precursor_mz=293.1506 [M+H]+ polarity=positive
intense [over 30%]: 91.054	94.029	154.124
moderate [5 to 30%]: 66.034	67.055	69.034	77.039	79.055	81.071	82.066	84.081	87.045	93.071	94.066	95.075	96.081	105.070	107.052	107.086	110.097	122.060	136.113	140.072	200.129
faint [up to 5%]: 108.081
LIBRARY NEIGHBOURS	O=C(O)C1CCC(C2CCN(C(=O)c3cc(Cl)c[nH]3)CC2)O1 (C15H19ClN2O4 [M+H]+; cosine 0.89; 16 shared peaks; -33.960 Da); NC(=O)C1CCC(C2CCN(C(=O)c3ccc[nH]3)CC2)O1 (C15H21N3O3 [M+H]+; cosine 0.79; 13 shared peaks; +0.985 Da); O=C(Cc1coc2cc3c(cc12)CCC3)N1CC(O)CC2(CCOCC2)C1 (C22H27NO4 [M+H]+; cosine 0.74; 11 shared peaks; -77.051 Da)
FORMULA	C15H20N2O4
GROUPS	carboxylic acid, amide, piperidine
SMILES	O=C(O)C1CCC(C2CCN(C(=O)c3ccc[nH]3)CC2)O1
NAME	(2R,5S)-5-[1-(1H-pyrrole-2-carbonyl)piperidin-4-yl]oxolane-2-carboxylic acid
INSTRUMENT	Bruker timsTOF Pro 2
COLLISION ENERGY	60 eV
CCS	161.6
